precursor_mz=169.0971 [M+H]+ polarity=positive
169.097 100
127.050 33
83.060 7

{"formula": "C8H12N2O2", "precursor_ion": "C8H13N2O2+", "smiles": "CC(C)c1cc(C(=O)O)n(C)n1", "instrument": "Orbitrap ID-X", "collision_energy": "20% (normalized)"}
